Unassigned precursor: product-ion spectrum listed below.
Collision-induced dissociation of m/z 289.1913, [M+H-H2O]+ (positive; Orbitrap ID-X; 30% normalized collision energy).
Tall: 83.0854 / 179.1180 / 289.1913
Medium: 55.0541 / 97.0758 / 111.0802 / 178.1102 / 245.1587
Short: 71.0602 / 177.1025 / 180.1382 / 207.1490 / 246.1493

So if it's [M+H-H2O]+, the molecule itself is 289.1913 + 17.0033 = 306.1946 Da.
The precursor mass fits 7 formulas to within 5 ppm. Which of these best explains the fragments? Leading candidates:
C17H26N2O3 +0.8 ppm, 94%
C14H27FN2O4 -2.9 ppm, 54%
C12H27ClN6O +3.6 ppm, 89%
C11H27N6O2P +4.2 ppm, 91%
Discriminating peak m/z 246.1493: C17H26N2O3 explains as C15H20NO2+; C11H27N6O2P has no candidate.
The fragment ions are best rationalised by C17H26N2O3 (delta +0.8 ppm, RDBE 6).
MS2 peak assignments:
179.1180 C10H15N2O+, loss of C7H10O
178.1102 C10H14N2O+, loss of C7H11O
97.0758 C5H9N2+, loss of C12H16O2
83.0854 C6H11+, loss of C11H14N2O2
55.0541 C4H7+, loss of C13H18N2O2
Cleaved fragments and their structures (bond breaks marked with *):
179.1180 *C(CN1CCN(*)CC1)c1ccco1
178.1102 *C(CN1CCN(*)CC1)c1ccco1
97.0758 *CN1CCN(*)CC1
83.0854 *C1CCCCC1
Annotation: O=C(C1CCCCC1)N1CCN(CC(O)c2ccco2)CC1, C17H26N2O3
